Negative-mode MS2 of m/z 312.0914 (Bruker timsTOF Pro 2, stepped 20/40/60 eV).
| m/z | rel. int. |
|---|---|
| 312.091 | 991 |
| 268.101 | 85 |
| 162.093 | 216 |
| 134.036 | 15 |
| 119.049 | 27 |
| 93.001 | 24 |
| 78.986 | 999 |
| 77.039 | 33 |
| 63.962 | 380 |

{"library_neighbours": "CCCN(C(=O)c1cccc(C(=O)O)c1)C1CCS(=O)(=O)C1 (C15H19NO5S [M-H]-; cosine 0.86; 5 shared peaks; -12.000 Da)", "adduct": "[M-H]-", "candidate_formulas": "C14H19NO5S (+0.9 ppm), C20H12FN3 (-9.1 ppm), C10H21ClN3O4P (+9.1 ppm); 46 CHNOPSFCl formulas within 10 ppm", "formula": "C14H19NO5S", "precursor_ion": "C14H18NO5S-", "fragments": "162.093 C10H12NO-, 78.986 CH3O2S-, 63.962 O2S-", "smiles": "CC(C)N(CCS(C)(=O)=O)C(=O)c1ccc(C(=O)O)cc1"}
